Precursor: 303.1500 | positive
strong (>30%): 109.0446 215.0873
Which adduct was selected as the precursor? [M+H]+. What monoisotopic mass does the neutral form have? 302.1431. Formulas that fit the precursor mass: C9H23FN4O4S (+1.1 ppm), C17H19FN2O2 (-1.1 ppm), C20H18N2O (+2.7 ppm); 17 CHNOPSFCl formulas within 5 ppm. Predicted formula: C17H19FN2O2. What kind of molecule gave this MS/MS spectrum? Carboxylic acids and derivatives / Amino acids, peptides, and analogues. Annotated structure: CC(NCc1ccc(OCc2cccc(F)c2)cc1)C(N)=O. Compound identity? Safinamide. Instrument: Orbitrap ID-X. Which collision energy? 20% (normalized).
